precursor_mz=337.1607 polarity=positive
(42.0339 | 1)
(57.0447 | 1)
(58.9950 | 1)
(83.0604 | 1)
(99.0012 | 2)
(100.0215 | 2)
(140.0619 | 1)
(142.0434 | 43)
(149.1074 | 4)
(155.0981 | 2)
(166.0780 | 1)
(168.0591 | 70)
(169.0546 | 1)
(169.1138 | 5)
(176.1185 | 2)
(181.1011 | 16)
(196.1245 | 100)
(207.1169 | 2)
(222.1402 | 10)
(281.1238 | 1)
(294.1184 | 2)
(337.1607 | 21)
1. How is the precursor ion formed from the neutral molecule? [M+H]+
2. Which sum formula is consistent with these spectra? C15H21FN6S
3. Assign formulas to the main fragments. 222.1402 C12H17FN3+, 196.1245 C10H15FN3+, 168.0591 C7H10N3S+, 142.0434 C5H8N3S+
4. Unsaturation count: 8
5. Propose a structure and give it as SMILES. Cc1nnc(N2CCN(c3ncnc(C(C)(C)C)c3F)CC2)s1
6. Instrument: Orbitrap ID-X
7. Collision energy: NCE 45
